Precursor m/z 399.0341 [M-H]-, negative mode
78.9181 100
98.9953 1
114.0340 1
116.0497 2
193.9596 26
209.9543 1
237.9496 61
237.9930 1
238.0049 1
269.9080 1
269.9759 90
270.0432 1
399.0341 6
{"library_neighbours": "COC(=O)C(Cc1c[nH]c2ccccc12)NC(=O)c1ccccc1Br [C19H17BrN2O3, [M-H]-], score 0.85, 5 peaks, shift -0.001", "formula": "C19H17BrN2O3", "fragments": "269.9759 C10H9BrNO3-, 237.9496 C9H5BrNO2-, 78.9181 Br-", "smiles": "COC(=O)C(Cc1c[nH]c2ccccc12)NC(=O)c1ccc(Br)cc1", "instrument": "Orbitrap ID-X", "collision_energy": "stepped or merged NCE 15/20/60"}
